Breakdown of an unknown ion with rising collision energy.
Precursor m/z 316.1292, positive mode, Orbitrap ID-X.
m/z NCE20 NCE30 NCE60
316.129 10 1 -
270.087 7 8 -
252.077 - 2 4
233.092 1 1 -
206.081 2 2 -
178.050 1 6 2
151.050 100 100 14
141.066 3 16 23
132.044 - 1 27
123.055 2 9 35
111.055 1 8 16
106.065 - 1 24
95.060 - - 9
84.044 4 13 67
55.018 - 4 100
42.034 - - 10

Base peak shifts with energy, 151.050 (C7H7N2O2+) first, then 55.018 (C3H3O+) at the top of the ramp.
1. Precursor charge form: [M+H]+
2. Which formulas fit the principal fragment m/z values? 151.050 C7H7N2O2+; 132.044 C8H6NO+; 123.055 C6H7N2O+; 111.055 C5H7N2O+; 106.065 C7H8N+; 55.018 C3H3O+; 42.034 C2H4N+
3. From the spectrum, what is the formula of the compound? C16H17N3O4
4. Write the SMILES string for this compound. c1nc(C)cc(=O)n1CC(=O)Nc1ccccc1C(=O)OCC
